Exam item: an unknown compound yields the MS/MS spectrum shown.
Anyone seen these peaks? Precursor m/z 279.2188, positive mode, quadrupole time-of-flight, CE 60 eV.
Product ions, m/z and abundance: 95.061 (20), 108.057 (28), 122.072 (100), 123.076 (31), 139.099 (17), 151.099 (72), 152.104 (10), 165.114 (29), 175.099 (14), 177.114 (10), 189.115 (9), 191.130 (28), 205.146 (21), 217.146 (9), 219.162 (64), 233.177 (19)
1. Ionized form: [M+H]+
2. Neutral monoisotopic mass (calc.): 278.2107
3. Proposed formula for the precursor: C15H27N4O+
4. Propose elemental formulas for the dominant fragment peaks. 233.177 C13H21N4+; 219.162 C12H19N4+; 205.146 C11H17N4+; 191.130 C10H15N4+; 165.114 C8H13N4+; 151.099 C7H11N4+; 122.072 C6H8N3+; 108.057 C5H6N3+
5. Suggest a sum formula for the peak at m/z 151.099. C7H11N4+
6. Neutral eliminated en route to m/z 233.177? C2H6O
7. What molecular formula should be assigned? C15H26N4O
8. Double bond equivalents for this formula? 5
9. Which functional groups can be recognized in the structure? alcohol; aniline nitrogen; piperidine; pyrimidine
10. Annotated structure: CC(C)C1(CO)CCCN(c2ccnc(N(C)C)n2)C1
11. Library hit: {1-[2-(dimethylamino)pyrimidin-4-yl]-3-(propan-2-yl)piperidin-3-yl}methanol
